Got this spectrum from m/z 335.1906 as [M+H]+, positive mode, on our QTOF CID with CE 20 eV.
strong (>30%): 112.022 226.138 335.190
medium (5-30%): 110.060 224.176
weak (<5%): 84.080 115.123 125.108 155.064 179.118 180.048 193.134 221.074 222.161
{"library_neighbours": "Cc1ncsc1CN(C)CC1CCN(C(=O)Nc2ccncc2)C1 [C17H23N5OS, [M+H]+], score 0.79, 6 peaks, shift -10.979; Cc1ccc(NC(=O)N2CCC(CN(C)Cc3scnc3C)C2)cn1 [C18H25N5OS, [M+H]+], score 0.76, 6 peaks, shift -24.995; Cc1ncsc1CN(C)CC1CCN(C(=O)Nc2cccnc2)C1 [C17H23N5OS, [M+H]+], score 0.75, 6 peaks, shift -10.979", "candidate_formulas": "C14H27FN4O2S (-1.7 ppm), C17H26N4OS (+1.8 ppm), C16H28ClFN2O2 (+3.0 ppm), C8H25F2N8O2P (+8.1 ppm); 29 CHNOPSFCl formulas within 10 ppm", "formula": "C17H26N4OS", "fragments": "226.138 C11H20N3S+; 112.022 C5H6NS+; 110.060 C6H8NO+", "groups": "tertiary amine; pyrrolidine; thiazole", "smiles": "Cc1ncsc1CN(C)CC1CCN(Cc2c(C)noc2C)C1"}
